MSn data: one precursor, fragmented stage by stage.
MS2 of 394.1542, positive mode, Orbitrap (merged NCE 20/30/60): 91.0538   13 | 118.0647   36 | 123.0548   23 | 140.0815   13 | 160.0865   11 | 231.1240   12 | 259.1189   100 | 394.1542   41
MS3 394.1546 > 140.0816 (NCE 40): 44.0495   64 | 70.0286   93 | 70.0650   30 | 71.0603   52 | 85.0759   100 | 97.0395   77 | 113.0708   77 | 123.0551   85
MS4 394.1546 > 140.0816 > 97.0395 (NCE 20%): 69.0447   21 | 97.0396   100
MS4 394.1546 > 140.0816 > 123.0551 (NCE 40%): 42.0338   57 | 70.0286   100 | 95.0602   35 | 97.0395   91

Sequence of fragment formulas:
C17H24N5O4S+ -(C11H14N2O3S)-> C6H10N3O+ -(C2H5N)-> C4H5N2O+
C17H24N5O4S+ -(C11H14N2O3S)-> C6H10N3O+ -(H3N)-> C6H7N2O+
State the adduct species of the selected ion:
[M+H]+
What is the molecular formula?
C17H23N5O4S
Translate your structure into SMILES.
CC1N=C(C(=O)NCCN2CCS(=O)(=O)CC2)NN(c2ccccc2)C1=O
